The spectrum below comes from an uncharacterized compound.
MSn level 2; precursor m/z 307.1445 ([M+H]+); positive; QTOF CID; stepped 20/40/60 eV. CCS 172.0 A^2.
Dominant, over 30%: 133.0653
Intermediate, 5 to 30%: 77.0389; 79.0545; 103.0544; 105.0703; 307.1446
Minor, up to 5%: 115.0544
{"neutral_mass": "306.1368", "formula": "C19H18N2O2", "smiles": "Cc1ccc2nc(CCc3ccc4c(c3)CCO4)[nH]c(=O)c2c1", "name": "2-[2-(2,3-dihydro-1-benzofuran-5-yl)ethyl]-6-methyl-3,4-dihydroquinazolin-4-one"}
